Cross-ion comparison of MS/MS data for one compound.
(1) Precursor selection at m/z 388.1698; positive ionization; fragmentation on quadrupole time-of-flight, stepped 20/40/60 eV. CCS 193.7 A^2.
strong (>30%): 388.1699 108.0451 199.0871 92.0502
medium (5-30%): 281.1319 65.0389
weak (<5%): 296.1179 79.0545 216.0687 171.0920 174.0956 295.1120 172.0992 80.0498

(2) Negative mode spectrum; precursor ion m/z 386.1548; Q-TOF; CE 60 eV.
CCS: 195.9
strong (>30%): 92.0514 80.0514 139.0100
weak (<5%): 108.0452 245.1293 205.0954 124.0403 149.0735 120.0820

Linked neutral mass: 387.1625 from 388.1698 as [M+H]+; 387.1621 from 386.1548 as [M-H]-
{"formula": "C20H25N3O3S", "fragments": "from the [M+H]+ precursor, 281.1319 C14H21N2O2S+; 199.0871 C12H11N2O+; 108.0451 C6H6NO+; 92.0502 C6H6N+; 65.0389 C5H5+", "smiles": "c1cccc(N=S2(=O)CCC3(CC2)CN(C(=O)c2c[nH]cc2C)CCO3)c1"}
